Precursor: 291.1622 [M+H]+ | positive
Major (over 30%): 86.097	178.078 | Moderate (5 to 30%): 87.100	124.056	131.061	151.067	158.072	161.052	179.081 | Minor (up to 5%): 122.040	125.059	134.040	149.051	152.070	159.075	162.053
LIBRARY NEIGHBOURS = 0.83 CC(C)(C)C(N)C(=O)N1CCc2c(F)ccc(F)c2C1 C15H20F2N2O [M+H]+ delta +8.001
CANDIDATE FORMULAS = C14H26O4S (-0.9 ppm), C15H19FN4O (+2.2 ppm), C13H24FN2O2P (-3.5 ppm), C15H27FS2 (+3.8 ppm), C15H22N4S (-5.5 ppm); 17 CHNOPSFCl formulas within 10 ppm
FORMULA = C15H19FN4O
PRECURSOR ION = C15H20FN4O+
FRAGMENTS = 178.078 C9H9FN3+, 161.052 C9H6FN2+, 86.097 C5H12N+
SMILES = CC(C)N(C)CC(=O)Nc1cnn(-c2ccccc2F)c1
NAME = N-[1-(2-fluorophenyl)-1H-pyrazol-4-yl]-2-[methyl(propan-2-yl)amino]acetamide
INSTRUMENT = Bruker timsTOF Pro 2
COLLISION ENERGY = 40 eV
CCS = 171.6
